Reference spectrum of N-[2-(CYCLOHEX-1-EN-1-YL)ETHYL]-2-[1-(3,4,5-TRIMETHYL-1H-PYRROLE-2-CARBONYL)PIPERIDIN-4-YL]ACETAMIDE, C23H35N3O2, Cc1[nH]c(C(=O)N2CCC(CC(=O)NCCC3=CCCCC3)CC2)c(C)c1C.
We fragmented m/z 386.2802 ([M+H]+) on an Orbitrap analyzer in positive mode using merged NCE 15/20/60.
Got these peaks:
>30%: [251.212 [C15H27N2O+] 126.091 [C7H12NO+]]
5-30%: [82.065 [C5H8N+] 136.076 [C8H10NO+] 233.201 [C15H25N2+] 386.280 [C23H36N3O2+] 67.054 [C5H7+] 109.101 [C8H13+]]
<5%: [83.049 [C5H7O+] 91.054 [C7H7+] 234.186]
